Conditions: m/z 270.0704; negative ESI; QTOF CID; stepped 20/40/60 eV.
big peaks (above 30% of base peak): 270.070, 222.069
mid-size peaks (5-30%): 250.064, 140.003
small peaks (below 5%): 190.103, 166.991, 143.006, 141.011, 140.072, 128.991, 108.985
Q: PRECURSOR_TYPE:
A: [M-H]-
Q: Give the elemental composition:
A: C13H15ClFNO2
Q: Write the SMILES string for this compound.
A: O=C(O)C1CCCCN1Cc1ccc(Cl)cc1F
